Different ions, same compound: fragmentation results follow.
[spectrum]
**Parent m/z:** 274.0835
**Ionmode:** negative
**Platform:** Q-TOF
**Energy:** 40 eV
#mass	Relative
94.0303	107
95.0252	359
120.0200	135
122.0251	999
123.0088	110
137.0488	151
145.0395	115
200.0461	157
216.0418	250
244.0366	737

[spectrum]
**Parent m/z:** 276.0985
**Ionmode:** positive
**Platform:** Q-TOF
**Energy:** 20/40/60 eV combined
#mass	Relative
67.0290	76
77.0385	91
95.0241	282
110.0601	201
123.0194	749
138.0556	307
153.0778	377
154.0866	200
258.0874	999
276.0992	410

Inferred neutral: 275.0908 from 274.0835 as [M-H]-, 275.0912 from 276.0985 as [M+H]+
Formula: C13H13N3O4
Fragments: from the [M+H]+ precursor, 258.0874 C13H12N3O3+, 153.0778 C8H11NO2+, 138.0556 C7H8NO2+, 123.0194 C5H3N2O2+, 95.0241 C4H3N2O+
Smiles: COc1ccc(NC(=O)c2ccc(=O)[nH]n2)cc1OC
